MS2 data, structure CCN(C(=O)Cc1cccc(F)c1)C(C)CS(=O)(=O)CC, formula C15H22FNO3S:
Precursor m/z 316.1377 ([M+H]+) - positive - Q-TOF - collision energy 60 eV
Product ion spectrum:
S over 30%	109.045 [C7H6F+]
M 5 to 30%	83.029,72.081 [C4H10N+],86.097 [C5H12N+]
W up to 5%	81.000 [CH5O2S+]
